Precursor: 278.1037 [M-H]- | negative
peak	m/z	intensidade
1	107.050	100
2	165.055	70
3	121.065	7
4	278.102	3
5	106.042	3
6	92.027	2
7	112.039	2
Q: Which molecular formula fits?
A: C14H17NO5
Q: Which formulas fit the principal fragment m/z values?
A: 121.065 C8H9O-, 107.050 C7H7O-
Q: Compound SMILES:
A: Cc1cccc(OCC(=O)N2CCOCC2C(=O)O)c1
Q: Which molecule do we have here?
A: 4-[2-(3-methylphenoxy)acetyl]morpholine-3-carboxylic acid
Q: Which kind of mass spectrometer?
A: Bruker timsTOF Pro 2
Q: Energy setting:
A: 20/40/60 eV combined
Q: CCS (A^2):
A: 238.7
